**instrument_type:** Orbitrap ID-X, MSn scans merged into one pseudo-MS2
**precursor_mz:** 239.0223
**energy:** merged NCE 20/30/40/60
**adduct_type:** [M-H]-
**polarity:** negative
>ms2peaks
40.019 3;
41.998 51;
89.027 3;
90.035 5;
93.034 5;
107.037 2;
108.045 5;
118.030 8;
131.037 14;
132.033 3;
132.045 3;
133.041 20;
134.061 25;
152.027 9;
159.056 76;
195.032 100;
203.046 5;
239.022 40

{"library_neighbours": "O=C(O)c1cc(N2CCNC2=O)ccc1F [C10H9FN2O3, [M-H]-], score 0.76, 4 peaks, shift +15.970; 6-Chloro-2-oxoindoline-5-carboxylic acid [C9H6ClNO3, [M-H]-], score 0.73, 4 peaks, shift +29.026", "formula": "C10H9ClN2O3", "fragments": "195.032 C9H8ClN2O-; 159.056 C9H7N2O-; 134.061 C8H8NO-; 133.041 C7H5N2O-; 41.998 CNO-", "groups": "carboxylic acid, urea, benzene ring, aryl chloride", "smiles": "N1CCN(c2cc(C(=O)O)ccc2Cl)C1=O"}
